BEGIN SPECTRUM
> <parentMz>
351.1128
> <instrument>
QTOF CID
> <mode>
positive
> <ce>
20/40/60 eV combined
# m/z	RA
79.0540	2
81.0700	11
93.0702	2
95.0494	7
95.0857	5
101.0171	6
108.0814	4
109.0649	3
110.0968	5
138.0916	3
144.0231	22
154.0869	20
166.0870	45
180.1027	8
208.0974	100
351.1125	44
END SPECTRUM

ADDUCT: [M+H]+
NEUTRAL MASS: 350.1049
CANDIDATE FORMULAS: C16H24Cl2O4 (+1.0 ppm), C10H22O13 (-1.5 ppm), C15H18N4O4S (+1.8 ppm), C9H18ClF3N6O3 (-7.4 ppm); 104 CHNOPSFCl formulas within 10 ppm
FORMULA: C15H18N4O4S
PRECURSOR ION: C15H19N4O4S+
FRAGMENTS: 208.0974 C11H14NO3+; 166.0870 C9H12NO2+; 144.0231 C4H6N3OS+
SMILES: NC(=O)c1cnc(NC(=O)CCN2C(=O)C3CCCCC3C2=O)s1
